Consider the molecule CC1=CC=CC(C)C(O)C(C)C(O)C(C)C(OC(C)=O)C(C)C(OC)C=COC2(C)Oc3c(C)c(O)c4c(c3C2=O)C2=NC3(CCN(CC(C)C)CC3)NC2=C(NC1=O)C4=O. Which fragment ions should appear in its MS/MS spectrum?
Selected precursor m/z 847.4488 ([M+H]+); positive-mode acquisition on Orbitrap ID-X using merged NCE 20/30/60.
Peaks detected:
67.054 425
79.054 229
91.054 473
93.069 207
95.049 297
95.085 932
105.069 286
107.085 402
109.064 400
112.112 999
119.085 213
123.080 622
151.075 993
163.111 483
191.106 331
322.082 214
